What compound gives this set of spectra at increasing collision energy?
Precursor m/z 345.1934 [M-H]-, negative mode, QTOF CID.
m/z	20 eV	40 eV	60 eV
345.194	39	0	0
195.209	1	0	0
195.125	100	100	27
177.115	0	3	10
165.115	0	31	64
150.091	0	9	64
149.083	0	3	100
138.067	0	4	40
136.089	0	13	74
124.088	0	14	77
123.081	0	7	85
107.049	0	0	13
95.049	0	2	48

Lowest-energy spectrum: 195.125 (C9H15N4O-) on top. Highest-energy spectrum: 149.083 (C7H9N4-) on top.
Annotate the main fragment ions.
195.125 C9H15N4O-; 165.115 C8H13N4-; 150.091 C9H12NO-; 149.083 C7H9N4-; 138.067 C6H8N3O-; 136.089 C7H10N3-; 124.088 C6H10N3-; 123.081 C8H11O-
Which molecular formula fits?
C18H26N4O3
Output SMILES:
CCCc1n[nH]c(C2CN(C(=O)C(C)c3cc(C)oc3C)CCO2)n1
